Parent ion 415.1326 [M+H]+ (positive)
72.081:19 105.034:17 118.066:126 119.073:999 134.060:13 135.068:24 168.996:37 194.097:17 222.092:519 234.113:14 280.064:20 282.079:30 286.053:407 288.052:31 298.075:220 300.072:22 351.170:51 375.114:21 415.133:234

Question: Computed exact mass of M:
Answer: 414.1249
Question: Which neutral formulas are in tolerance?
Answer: C21H22N2O5S (+0.9 ppm), C14H28ClN4O4PS (-1.0 ppm), C17H21F2N4O4P (-3.7 ppm); 212 CHNOPSFCl formulas within 10 ppm
Question: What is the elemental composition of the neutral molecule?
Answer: C21H22N2O5S
Question: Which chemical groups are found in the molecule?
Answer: ester; amide; aniline nitrogen; sulfonamide; benzene ring; pyrrolidine
Question: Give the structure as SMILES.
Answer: O=C(OCC(=O)N1CCCC1)c1cccc(S(=O)(=O)N2CCc3ccccc32)c1
Question: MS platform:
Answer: Bruker timsTOF Pro 2
Question: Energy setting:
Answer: 20 eV
Question: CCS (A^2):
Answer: 200.1
